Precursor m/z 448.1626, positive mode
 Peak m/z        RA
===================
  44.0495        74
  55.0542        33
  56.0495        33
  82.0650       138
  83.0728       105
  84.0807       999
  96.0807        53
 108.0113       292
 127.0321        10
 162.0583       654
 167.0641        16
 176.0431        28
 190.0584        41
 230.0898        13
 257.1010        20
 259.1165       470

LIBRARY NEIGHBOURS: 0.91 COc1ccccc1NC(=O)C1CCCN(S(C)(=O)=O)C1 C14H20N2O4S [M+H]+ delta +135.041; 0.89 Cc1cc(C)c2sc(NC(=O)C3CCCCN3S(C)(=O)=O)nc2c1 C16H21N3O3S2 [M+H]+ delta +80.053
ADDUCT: [M+H]+
FORMULA: C18H24F3N5O3S
SMILES: C1CC(C(=O)N2CC3CN(c4nccc(C(F)(F)F)n4)CC3C2)CCN1S(C)(=O)=O
INSTRUMENT: Orbitrap ID-X
COLLISION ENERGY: NCE 60
